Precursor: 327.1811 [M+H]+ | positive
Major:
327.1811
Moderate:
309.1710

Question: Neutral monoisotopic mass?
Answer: 326.1743
Question: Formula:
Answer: C18H22N4O2
Question: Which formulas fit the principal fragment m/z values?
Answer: 309.1710 C18H21N4O+
Question: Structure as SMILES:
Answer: COc1cccc(C(=O)NCc2nc(C)cc(N3CCCC3)n2)c1
Question: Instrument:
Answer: Orbitrap ID-X
Question: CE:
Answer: NCE 20
